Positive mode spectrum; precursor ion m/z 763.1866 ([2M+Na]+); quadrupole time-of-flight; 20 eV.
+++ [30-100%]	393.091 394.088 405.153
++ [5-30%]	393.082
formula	C19H18N2O4S
